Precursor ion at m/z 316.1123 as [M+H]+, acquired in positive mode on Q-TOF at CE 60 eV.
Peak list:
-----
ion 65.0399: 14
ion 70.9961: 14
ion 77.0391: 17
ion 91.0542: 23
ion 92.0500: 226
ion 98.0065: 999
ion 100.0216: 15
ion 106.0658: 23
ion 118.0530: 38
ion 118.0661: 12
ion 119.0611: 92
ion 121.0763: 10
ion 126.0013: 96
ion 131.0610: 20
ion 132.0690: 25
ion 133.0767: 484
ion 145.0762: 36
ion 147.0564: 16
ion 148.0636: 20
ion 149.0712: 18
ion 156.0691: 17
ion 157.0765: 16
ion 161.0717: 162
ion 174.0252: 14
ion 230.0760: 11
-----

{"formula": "C16H17N3O2S", "smiles": "Cc1ncc(C(=O)N2CC(C)C(=O)N(C)c3ccccc32)s1"}
